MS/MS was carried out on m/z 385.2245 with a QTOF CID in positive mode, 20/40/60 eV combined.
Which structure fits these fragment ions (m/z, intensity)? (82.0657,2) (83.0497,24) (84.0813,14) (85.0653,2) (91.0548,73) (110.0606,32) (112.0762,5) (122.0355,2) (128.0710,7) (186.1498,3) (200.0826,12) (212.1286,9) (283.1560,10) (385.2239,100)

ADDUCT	[M+H]+
FRAGMENTS	283.1560 C16H19N4O+; 212.1286 C11H18NO3+; 200.0826 C11H10N3O+; 128.0710 C6H10NO2+; 110.0606 C6H8NO+; 91.0548 C7H7+; 84.0813 C5H10N+; 83.0497 C5H7O+
DIAGNOSTIC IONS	91.0548 = benzyl/tropylium; 84.0813 = tetrahydropyridinium (piperidine type)
FORMULA	C21H28N4O3
RDBE	10
SMILES	O=C(Nc1cnn(Cc2ccccc2)c1)N1CCC(OCC2CCOC2)CC1
